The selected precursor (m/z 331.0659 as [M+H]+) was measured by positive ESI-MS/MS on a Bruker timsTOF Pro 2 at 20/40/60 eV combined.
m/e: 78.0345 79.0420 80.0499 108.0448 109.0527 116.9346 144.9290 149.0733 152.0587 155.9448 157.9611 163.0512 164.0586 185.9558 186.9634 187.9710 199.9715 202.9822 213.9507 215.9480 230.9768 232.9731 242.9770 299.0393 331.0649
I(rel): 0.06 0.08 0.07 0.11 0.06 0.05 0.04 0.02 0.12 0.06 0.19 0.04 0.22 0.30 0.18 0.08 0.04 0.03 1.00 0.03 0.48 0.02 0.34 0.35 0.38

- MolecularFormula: C13H19BrN2O3
- Known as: 5-bromo-N-(2-methoxy-3-methylbutyl)-1-methyl-2-oxo-1,2-dihydropyridine-4-carboxamide
- Enter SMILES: COC(CNC(=O)c1cc(=O)n(C)cc1Br)C(C)C
